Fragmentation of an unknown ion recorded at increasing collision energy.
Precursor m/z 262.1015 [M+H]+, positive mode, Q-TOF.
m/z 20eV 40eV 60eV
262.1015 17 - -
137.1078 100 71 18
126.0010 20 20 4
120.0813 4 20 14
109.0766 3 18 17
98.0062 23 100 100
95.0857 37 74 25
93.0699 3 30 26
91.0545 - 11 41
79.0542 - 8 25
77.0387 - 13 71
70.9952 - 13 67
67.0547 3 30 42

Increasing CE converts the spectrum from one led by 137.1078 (C8H13N2+) to one led by 98.0062 (C4H4NS+).
1. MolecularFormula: C13H15N3OS
2. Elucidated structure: c1nc(Cc2nc(C3CCCC4CC43)no2)cs1
3. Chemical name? 3-{bicyclo[4.1.0]heptan-2-yl}-5-[(1,3-thiazol-4-yl)methyl]-1,2,4-oxadiazole
